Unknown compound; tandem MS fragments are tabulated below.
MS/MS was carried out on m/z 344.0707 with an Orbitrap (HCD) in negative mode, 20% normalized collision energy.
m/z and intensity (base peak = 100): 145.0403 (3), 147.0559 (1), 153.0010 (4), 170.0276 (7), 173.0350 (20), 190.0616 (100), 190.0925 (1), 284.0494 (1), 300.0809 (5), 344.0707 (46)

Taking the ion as [M-H]-, the neutral mass is 344.0707 + 1.0073 = 345.0780 Da.
The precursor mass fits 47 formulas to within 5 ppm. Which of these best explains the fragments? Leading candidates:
C16H15N3O4S -1.0 ppm, 99%
C11H16ClN7O2S +1.5 ppm, 96%
C14H9F2N7O2 -1.7 ppm, 97%
C13H16FN3O5S -4.3 ppm, 99%
Coverage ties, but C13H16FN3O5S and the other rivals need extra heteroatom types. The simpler C16H15N3O4S is right (-1.0 ppm; RDBE 11).
My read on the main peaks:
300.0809 C15H14N3O2S-, loss of carbon dioxide (CO2)
190.0616 C9H8N3O2-, loss of C7H6O2S
173.0350 C9H5N2O2-, loss of C7H9NO2S
170.0276 C7H8NO2S-, loss of C9H6N2O2
153.0010 C7H5O2S-, loss of C9H9N3O2
Possible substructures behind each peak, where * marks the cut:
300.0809 *CC(NC(=O)Cn1c(=O)[nH]c2ccccc21)c1cccs1
190.0616 *NC(=O)Cn1c(=O)[nH]c2ccccc21
173.0350 *C(=O)Cn1c(=O)[nH]c2ccccc21
170.0276 *NC(CC(=O)O)c1cccs1
Confirmed: O=C(O)CC(NC(=O)Cn1c(=O)[nH]c2ccccc21)c1cccs1 (C16H15N3O4S).
